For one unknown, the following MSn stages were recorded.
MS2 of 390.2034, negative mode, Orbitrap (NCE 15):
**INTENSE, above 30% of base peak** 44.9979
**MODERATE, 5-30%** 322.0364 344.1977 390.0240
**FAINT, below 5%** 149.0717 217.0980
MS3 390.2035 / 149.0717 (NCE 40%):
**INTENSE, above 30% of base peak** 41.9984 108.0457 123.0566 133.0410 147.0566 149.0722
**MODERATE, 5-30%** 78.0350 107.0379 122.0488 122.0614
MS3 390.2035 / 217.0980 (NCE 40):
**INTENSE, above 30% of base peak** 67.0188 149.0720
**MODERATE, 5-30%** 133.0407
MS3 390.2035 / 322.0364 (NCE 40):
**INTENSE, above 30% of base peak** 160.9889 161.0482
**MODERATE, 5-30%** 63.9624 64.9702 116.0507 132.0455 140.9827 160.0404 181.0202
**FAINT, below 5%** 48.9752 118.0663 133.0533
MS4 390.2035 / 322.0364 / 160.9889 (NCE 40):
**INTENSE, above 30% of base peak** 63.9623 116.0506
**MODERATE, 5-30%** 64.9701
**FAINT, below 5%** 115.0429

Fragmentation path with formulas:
C20H28N3O5-, minus C12H19NO4 gives C8H9N2O-
C20H28N3O5-, minus C8H15NO3 gives C12H13N2O2-
ADDUCT	[M+HCOO]-
FORMULA	C19H27N3O3
SMILES	Cc1cnc2c(c1)N(C(=O)CC(C)NC(=O)C1CCCCC1)CCO2
